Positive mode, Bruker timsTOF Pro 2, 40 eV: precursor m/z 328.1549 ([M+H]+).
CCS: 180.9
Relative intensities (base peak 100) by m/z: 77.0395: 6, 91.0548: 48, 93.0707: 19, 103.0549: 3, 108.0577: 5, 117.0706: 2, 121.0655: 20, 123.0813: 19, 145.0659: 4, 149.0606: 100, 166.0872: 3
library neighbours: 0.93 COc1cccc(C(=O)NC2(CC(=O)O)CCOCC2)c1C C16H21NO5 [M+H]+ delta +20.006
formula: C19H21NO4
fragments: 149.0606 C9H9O2+; 123.0813 C8H11O+; 121.0655 C8H9O+; 93.0707 C7H9+; 91.0548 C7H7+
smiles: COc1cccc(C(=O)NC(CC(=O)O)c2cccc(C)c2)c1C
